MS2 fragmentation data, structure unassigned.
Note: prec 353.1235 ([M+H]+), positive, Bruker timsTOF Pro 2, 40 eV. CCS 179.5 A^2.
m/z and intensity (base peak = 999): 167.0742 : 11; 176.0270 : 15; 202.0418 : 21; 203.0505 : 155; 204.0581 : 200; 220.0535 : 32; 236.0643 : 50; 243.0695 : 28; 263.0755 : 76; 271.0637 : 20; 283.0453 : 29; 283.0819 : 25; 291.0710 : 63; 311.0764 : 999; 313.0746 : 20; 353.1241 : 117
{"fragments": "311.0764 C15H14ClF2N2O+, 291.0710 C15H13ClFN2O+", "neutral_losses": "C3H6 (propene) to 311.0764", "formula": "C18H19ClF2N2O", "rdbe": "9", "groups": "amide; benzene ring; pyridine; aryl chloride", "name": "6-chloro-2-cyclopropyl-N-(2,2-difluoroethyl)-N-(propan-2-yl)quinoline-4-carboxamide", "smiles": "c1(Cl)ccc2nc(C3CC3)cc(C(=O)N(CC(F)F)C(C)C)c2c1"}
